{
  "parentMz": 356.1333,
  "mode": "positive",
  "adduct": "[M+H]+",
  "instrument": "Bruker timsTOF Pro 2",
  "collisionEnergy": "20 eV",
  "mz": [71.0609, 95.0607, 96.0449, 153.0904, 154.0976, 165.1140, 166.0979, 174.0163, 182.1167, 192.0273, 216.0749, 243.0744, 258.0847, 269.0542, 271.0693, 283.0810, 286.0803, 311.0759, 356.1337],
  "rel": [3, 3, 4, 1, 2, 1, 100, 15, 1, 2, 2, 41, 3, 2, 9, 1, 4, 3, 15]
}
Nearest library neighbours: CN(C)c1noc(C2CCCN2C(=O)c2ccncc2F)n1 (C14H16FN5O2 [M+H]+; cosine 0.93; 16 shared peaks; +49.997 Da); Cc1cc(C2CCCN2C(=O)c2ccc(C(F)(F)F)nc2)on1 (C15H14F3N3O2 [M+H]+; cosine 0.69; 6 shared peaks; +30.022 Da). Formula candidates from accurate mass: C15H16F3N5O2 (+1.2 ppm), C13H21F3N3O3P (-3.5 ppm), C12H25N3O5S2 (+6.9 ppm), C13H24ClFN3O3P (+9.1 ppm); 73 CHNOPSFCl formulas within 10 ppm. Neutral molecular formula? C15H16F3N5O2. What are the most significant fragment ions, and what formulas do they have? 243.0744 C11H10F3N2O+; 174.0163 C7H3F3NO+; 166.0979 C8H12N3O+. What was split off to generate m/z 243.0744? C4H7N3O. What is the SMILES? C1CC(c2nc(N(C)C)no2)N(C(=O)c2ccnc(C(F)(F)F)c2)C1.
